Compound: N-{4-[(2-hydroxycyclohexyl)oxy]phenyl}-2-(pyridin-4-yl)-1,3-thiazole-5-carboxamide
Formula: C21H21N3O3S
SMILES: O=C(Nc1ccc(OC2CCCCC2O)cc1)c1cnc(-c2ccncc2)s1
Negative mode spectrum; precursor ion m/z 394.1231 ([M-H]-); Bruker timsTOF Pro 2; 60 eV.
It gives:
{"moz": [78.0351,106.0301,134.0248,161.0179,189.9952,294.0344],
 "relInt": [17,31,100,19,2,10],
 "ann": ["C5H4N-","C6H4NO-","C7H4NO2-","C8H5N2S-","","C15H8N3O2S-"]}
